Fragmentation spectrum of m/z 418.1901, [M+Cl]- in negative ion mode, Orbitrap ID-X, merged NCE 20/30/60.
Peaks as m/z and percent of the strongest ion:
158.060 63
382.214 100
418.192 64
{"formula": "C22H29N3O3", "groups": "amide; tertiary amine; benzene ring; pyridine; morpholine", "smiles": "O=C(Cn1ccc(=O)c2ccccc21)NCC1(N2CCOCC2)CCCCC1"}
